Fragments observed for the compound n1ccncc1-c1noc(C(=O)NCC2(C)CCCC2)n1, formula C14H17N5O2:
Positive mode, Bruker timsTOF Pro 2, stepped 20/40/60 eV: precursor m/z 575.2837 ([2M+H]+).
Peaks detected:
intense (30-100%): 149.0466 [C6H5N4O+], 288.1472 [C14H18N5O2+]
moderate (5-30%): 121.0519 [C5H5N4+]
